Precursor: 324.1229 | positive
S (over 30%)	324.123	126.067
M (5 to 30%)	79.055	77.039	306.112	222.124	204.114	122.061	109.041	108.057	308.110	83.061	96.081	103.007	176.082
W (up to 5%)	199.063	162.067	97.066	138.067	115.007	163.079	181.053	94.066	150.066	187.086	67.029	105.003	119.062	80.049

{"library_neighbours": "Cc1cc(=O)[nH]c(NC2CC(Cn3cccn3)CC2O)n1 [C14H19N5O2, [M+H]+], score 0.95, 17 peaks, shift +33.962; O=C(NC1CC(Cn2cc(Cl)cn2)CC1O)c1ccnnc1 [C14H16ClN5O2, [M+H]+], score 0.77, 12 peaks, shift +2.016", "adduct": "[M+H]+", "neutral_mass": "323.1149", "formula": "C14H18ClN5O2", "precursor_ion": "C14H19ClN5O2+", "fragments": "306.112 C14H17ClN5O+, 222.124 C11H16N3O2+, 126.067 C5H8N3O+, 79.055 C6H7+, 77.039 C6H5+", "smiles": "Cc1cc(O)nc(NC2CC(Cn3cc(Cl)cn3)CC2O)n1", "instrument": "Bruker timsTOF Pro 2", "collision_energy": "stepped 20/40/60 eV", "ccs": "174.3"}
